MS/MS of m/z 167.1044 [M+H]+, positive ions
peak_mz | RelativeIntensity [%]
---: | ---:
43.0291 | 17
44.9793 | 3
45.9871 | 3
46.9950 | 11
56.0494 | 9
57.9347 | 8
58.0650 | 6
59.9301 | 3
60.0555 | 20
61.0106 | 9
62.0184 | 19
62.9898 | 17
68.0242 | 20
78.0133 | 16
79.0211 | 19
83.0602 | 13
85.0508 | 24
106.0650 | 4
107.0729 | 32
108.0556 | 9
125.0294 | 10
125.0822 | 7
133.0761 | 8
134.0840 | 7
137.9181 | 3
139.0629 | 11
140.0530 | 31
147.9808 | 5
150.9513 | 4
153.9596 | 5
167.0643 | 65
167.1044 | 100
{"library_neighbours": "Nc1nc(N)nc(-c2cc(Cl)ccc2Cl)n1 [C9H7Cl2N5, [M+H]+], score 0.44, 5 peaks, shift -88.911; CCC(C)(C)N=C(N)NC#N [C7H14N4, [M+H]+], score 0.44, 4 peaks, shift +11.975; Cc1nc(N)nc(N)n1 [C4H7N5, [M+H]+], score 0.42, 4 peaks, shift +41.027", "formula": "C6H10N6", "smiles": "Nc1nc(N)nc(NC2CC2)n1", "name": "Cyromazine", "instrument": "Orbitrap ID-X", "collision_energy": "merged NCE 20/45/60"}
